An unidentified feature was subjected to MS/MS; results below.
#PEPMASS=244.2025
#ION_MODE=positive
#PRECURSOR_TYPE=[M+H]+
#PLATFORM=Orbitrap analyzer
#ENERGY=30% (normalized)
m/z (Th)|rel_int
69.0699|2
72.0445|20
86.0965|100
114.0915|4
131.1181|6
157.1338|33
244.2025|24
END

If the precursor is [M+H]+, then M = 244.2025 - 1.0073 = 243.1952 Da.
Which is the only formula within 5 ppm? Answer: C12H25N3O2 (+2.2 ppm, RDBE 2).
Breaking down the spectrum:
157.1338 C8H17N2O+, loss of morpholine (C4H9NO)
131.1181 C6H15N2O+, loss of C6H11NO
114.0915 C6H12NO+, loss of C6H14N2O
86.0965 C5H12N+, loss of C7H14N2O2; leucine/isoleucine immonium
72.0445 C3H6NO+, loss of C9H20N2O
Output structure CCC(C)C(N)C(=O)NCCN1CCOCC1, formula C12H25N3O2.
